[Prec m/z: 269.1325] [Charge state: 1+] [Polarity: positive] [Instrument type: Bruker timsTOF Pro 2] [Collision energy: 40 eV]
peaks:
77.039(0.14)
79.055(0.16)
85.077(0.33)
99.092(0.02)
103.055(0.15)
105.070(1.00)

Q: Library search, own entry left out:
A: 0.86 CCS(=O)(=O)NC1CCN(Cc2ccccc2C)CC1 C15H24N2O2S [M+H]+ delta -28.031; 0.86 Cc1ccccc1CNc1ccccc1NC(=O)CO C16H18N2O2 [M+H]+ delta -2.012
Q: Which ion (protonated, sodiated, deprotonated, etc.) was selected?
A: [M+H]+
Q: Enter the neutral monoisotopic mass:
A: 268.1245
Q: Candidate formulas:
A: C13H20N2O2S (+2.5 ppm), C12H22ClFO3 (+4.0 ppm), C18H17FO (-4.2 ppm), C15H18F2O2 (-8.4 ppm); 18 CHNOPSFCl formulas within 10 ppm
Q: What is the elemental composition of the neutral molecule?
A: C13H20N2O2S
Q: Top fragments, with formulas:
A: 105.070 C8H9+, 85.077 C4H9N2+, 79.055 C6H7+
Q: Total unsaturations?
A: 5
Q: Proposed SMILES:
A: CC1CNCCN1S(=O)(=O)CCc1ccccc1
